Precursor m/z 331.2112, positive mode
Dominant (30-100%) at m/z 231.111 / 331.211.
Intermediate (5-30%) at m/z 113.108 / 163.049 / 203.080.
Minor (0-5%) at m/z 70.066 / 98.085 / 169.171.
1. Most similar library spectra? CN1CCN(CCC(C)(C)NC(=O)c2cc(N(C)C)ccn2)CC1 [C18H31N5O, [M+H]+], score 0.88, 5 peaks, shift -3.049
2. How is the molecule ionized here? [M+H]+
3. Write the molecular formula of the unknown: C16H25F3N4
4. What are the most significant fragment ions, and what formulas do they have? 231.111 C11H14F3N2+; 203.080 C9H10F3N2+; 163.049 C6H6F3N2+; 113.108 C6H13N2+; 70.066 C4H8N+
5. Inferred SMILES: CN1CCN(CCC(C)(C)Nc2ccc(C(F)(F)F)cn2)CC1
6. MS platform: Bruker timsTOF Pro 2
7. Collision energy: 20/40/60 eV combined
8. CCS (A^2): 171.7
